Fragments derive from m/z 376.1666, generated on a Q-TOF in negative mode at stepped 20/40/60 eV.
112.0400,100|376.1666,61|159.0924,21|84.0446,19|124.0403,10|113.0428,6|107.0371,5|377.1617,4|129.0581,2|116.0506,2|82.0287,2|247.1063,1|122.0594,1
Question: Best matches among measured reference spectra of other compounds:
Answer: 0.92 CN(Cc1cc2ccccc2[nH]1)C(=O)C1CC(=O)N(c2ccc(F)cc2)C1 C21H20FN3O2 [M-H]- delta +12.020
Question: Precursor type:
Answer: [M-H]-
Question: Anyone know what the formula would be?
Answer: C22H23N3O3
Question: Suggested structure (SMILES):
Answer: COc1ccc(N2CC(C(=O)N(C)Cc3cc4ccccc4[nH]3)CC2=O)cc1
Question: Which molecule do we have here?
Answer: N-[(1H-indol-2-yl)methyl]-1-(4-methoxyphenyl)-N-methyl-5-oxopyrrolidine-3-carboxamide
